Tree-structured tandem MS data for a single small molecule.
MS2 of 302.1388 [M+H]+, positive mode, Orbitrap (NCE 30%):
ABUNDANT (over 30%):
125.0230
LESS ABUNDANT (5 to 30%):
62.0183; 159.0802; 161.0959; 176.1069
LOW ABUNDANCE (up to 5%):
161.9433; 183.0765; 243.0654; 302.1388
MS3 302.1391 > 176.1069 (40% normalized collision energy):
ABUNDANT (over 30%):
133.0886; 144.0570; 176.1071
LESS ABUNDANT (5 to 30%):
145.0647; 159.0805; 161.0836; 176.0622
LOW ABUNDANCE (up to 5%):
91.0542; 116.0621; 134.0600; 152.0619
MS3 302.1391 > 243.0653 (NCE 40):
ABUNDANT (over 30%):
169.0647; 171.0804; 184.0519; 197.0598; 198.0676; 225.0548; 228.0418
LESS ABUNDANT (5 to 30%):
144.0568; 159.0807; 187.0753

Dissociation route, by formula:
C17H20NO4+ -(C6H6O3)-> C11H14NO+
C17H20NO4+ -(C3H9N)-> C14H11O4+
{"formula": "C17H19NO4", "smiles": "COc1cccc(C2CCCN2Cc2cc(C(=O)O)co2)c1"}
